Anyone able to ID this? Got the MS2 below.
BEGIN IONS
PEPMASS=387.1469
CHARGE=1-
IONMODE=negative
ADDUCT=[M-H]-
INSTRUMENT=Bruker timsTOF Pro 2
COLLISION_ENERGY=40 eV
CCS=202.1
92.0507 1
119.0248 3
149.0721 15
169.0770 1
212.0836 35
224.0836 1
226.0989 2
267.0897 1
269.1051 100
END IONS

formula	C22H20N4O3
smiles	O=C(Cc1ccccc1)NCC(=O)Nc1cccc(C(=O)Nc2ccccn2)c1
